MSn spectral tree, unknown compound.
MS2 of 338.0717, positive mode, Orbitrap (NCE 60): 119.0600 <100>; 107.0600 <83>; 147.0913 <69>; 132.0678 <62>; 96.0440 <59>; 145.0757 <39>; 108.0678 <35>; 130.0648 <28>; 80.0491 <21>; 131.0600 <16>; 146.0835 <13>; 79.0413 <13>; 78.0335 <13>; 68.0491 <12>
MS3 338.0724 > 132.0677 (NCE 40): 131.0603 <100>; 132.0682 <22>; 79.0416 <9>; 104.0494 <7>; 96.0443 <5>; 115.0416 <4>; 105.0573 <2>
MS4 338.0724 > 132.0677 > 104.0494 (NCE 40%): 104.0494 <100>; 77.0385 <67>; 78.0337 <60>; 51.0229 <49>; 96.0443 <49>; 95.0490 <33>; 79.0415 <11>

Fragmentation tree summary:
C15H17ClN3O2S+ -(C7H9ClNO2S)-> C8H8N2+ -(CH2N)-> C7H6N+
{"adduct": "[M+H]+", "formula": "C15H16ClN3O2S", "smiles": "O=S(=O)(NC1CCN(c2ccccn2)C1)c1cccc(Cl)c1"}
